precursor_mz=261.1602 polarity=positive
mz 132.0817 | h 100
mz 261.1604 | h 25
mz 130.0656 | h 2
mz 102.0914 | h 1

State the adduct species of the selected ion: [M+H]+
Exact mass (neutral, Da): 260.1525
Determine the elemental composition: C15H20N2O2
Precursor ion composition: C15H21N2O2+
Compound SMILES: O=C(NC1CCOCC1)C1Cc2ccccc2CN1
MS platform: Bruker timsTOF Pro 2
CE: 20 eV
Collision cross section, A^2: 166.2
